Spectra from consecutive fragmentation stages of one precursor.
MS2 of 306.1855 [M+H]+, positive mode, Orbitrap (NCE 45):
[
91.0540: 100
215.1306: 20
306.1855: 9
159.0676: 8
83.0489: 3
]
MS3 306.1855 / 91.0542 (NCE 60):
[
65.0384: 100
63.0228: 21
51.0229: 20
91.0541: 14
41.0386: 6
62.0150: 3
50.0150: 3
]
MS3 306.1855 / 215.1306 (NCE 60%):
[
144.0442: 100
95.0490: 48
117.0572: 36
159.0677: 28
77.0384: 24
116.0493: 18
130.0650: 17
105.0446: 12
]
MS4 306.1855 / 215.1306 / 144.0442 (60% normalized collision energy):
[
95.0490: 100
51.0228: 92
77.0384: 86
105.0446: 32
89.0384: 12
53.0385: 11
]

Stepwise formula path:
C21H24NO+, minus C14H17NO gives C7H7+
C21H24NO+, minus C7H7 gives C14H17NO+, minus C5H11 gives C9H6NO+
Q: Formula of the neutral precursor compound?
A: C21H23NO
Q: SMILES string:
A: CC1(C)CC(=O)C=C(N(Cc2ccccc2)c2ccccc2)C1
